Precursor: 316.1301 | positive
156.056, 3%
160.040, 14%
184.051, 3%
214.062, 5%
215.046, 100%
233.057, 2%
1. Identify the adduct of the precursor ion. [M+H]+
2. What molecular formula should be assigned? C16H17N3O4
3. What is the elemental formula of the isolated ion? C16H18N3O4+
4. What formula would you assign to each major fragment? 215.046 C11H7N2O3+, 214.062 C11H8N3O2+
5. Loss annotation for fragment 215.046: C5H11NO
6. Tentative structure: CC1(CNC(=O)c2cc(-c3ccc4c(c3)OCO4)n[nH]2)COC1
7. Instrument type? Bruker timsTOF Pro 2
8. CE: 40 eV
9. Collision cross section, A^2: 177.2
